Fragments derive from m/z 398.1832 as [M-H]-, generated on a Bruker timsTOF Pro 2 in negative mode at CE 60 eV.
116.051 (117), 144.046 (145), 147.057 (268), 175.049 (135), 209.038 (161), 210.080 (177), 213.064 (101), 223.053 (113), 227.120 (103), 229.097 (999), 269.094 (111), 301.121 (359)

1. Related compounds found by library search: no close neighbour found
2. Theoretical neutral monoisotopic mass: 399.1907
3. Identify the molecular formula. C20H25N5O4
4. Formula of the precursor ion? C20H24N5O4-
5. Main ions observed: 301.121 C16H17N2O4-; 229.097 C13H13N2O2-; 210.080 C11H8N5-; 147.057 C8H7N2O-; 144.046 C9H6NO-
6. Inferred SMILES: COC(=O)C1CCCCN1C(=O)c1cccc(NC(=O)CCc2cn(C)nn2)c1
